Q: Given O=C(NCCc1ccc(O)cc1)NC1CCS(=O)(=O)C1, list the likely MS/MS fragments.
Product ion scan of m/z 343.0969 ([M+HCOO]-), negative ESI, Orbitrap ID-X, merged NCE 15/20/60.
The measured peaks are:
41.998:6 44.998:20 59.025:12 63.962:16 69.034:2 78.985:23 106.042:4 117.001:3 119.050:10 136.076:14 179.082:67 297.091:100
